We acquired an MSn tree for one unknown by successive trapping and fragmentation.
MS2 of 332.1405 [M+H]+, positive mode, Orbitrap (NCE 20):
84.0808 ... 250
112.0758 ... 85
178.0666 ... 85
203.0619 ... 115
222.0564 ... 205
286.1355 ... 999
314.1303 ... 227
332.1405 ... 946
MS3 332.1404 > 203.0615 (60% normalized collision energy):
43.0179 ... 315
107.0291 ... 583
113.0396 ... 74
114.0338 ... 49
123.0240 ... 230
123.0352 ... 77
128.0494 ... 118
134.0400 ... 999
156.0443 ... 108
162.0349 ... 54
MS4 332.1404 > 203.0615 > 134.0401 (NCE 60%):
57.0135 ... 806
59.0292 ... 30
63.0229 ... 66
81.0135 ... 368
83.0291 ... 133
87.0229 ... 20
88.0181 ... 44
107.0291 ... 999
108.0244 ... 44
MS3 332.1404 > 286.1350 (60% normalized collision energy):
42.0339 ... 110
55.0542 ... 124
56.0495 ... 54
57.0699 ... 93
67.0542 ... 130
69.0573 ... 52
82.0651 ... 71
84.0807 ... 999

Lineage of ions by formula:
C17H19FN3O3+ -(C6H11NO2)-> C11H8FN2O+ -(C3H3NO)-> C8H5FN+
C17H19FN3O3+ -(CH2O2)-> C16H17FN3O+
1. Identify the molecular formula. C17H18FN3O3
2. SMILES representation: Cc1oc(-c2ccccc2F)nc1C(=O)NC1C(=O)NCCC1C
